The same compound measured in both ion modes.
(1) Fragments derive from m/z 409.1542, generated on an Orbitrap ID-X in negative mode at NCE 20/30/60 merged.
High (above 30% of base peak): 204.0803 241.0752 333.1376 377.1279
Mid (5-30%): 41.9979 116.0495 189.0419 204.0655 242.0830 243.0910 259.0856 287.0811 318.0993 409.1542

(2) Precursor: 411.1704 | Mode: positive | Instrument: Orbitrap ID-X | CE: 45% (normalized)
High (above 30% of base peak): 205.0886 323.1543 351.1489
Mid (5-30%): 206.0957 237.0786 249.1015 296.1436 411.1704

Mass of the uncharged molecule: 410.1615 from 409.1542 as [M-H]-, 410.1631 from 411.1704 as [M+H]+.
1. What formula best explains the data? C26H22N2O3
2. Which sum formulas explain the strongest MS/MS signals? from the [M-H]- precursor, 377.1279 C25H17N2O2-, 333.1376 C24H17N2-, 241.0752 C17H9N2-, 204.0803 C15H10N-, 189.0419 C10H7NO3-
3. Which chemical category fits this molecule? Amino acids, peptides, and analogues
4. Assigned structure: COC(=O)C(Cc1ccccc1)NC(=O)c1cc(-c2ccccc2)nc2ccccc12
